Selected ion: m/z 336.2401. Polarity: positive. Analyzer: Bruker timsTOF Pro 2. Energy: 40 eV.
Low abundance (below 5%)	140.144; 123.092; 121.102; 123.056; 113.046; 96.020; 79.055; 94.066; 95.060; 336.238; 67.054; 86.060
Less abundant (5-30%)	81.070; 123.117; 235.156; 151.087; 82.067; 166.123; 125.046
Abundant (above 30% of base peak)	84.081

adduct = [M+H]+
formula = C17H29N5O2
smiles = C(CCNC(=O)c1cnnn1C1CCNCC1)C1CCCCC1O
